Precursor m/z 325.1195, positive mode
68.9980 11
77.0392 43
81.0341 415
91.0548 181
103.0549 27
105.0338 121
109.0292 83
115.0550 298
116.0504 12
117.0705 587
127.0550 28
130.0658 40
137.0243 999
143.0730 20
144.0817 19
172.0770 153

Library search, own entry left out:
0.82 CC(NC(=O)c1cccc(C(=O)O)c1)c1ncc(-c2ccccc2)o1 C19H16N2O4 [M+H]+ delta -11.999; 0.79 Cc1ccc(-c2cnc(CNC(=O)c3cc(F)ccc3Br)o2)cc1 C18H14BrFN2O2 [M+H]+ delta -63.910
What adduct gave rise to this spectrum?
[M+H]+
Neutral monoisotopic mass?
324.1110
Which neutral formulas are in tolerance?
C11H13F5N6 (+0.1 ppm), C18H16N2O4 (+3.8 ppm), C16H18F2N2OS (+4.4 ppm), C13H17ClN6O2 (+6.4 ppm); 60 CHNOPSFCl formulas within 10 ppm
Q: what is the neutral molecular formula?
C18H16N2O4
Which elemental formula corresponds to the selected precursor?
C18H17N2O4+
Fragment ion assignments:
172.0770 C11H10NO+; 137.0243 C7H5O3+; 81.0341 C5H5O+
Can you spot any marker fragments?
105.0338 = benzoyl; 77.0392 = phenyl
What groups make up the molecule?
amide, phenol, benzene ring
Can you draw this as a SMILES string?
CC(NC(=O)c1ccc(O)cc1O)c1ncc(-c2ccccc2)o1
Which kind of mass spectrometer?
Bruker timsTOF Pro 2
Energy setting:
60 eV
Collision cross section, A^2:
180.9
